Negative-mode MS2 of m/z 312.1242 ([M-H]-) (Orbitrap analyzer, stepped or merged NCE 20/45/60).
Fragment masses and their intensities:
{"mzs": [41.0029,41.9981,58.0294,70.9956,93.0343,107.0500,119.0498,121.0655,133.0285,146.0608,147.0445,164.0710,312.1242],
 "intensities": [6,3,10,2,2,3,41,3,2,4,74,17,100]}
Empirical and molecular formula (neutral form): C18H19NO4
Structure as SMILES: c1(CCNC(=O)c2ccccc2CCO)ccc2c(c1)OCO2
